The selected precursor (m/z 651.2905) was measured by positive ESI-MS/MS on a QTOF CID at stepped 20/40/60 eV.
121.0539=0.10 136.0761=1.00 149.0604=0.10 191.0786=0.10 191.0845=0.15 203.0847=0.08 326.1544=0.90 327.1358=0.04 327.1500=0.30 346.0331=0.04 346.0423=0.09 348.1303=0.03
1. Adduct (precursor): [2M+H]+
2. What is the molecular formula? C18H19N3O3
3. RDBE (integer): 11
4. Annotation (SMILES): CCOc1ccc(-c2nnc(CNc3ccccc3OC)o2)cc1
